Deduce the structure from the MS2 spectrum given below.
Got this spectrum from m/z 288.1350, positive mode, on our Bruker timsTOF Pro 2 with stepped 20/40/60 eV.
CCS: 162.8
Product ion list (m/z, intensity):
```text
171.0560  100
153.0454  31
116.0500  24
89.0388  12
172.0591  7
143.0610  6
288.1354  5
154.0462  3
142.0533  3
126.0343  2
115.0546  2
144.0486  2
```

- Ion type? [M+H]+
- Label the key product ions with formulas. 171.0560 C10H7N2O+; 153.0454 C10H5N2+; 116.0500 C8H6N+
- Ion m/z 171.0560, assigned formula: C10H7N2O+
- Empirical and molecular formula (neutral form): C15H17N3O3
- What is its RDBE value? 9
- Elucidated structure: O=C(c1ccccc1-c1cn[nH]c1)N1CCOC(CO)C1
